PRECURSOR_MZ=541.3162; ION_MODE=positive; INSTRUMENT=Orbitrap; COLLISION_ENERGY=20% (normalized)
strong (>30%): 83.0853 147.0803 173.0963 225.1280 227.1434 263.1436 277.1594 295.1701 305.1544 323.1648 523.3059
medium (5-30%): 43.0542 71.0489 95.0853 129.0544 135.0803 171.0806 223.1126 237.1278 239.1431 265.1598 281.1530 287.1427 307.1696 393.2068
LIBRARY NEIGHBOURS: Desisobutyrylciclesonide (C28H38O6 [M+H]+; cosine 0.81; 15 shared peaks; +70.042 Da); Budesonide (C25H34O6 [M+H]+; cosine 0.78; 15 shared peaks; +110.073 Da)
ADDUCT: [M+H]+
NEUTRAL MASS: 540.3087
FORMULA: C32H44O7
NEUTRAL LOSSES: H2O (water) to 523.3059
SMILES: CC(C)C(=O)OCC(=O)C12OC(C3CCCCC3)OC1CC1C3CCC4=CC(=O)C=CC4(C)C3C(O)CC12C
NAME: Ciclesonide
